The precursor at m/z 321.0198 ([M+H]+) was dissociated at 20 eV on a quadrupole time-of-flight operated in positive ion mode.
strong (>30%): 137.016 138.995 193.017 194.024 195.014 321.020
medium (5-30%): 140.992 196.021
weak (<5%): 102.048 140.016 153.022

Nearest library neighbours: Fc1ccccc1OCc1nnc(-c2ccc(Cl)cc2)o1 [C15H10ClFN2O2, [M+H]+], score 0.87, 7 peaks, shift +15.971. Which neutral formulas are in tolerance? C15H10Cl2N2O2 (+1.8 ppm), C11H2F2N6O4 (+6.1 ppm), C8H4ClF3N8O (-7.3 ppm), C13H11F3O2S2 (-8.5 ppm), C13H9Cl2F3N2 (+9.5 ppm); 101 CHNOPSFCl formulas within 10 ppm. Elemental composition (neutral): C15H10Cl2N2O2. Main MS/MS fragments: 193.017 C9H6ClN2O+; 138.995 C7H4ClO+. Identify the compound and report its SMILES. c1(COc2ccccc2Cl)nnc(-c2ccc(Cl)cc2)o1.
